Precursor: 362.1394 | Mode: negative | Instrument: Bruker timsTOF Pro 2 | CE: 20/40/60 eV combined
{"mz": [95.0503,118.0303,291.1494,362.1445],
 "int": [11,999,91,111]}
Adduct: [M+Cl]-
What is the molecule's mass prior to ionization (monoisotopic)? 327.1695
Possible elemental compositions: C17H21N5O2 (+1.4 ppm), C9H25N7O4S (+3.4 ppm), C16H26ClN3O2 (-4.1 ppm), C16H25NO6 (+5.5 ppm), C14H31ClNO3P (-9.2 ppm); 30 CHNOPSFCl formulas within 10 ppm
Neutral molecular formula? C17H21N5O2
What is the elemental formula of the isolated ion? C17H21ClN5O2-
Fragment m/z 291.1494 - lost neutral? ClH4O2
Unsaturation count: 10
Which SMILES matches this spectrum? N#Cc1ccccc1OCCN1CCCC(O)(Cn2ccnn2)C1
Name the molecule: 2-(2-{3-hydroxy-3-[(1H-1,2,3-triazol-1-yl)methyl]piperidin-1-yl}ethoxy)benzonitrile
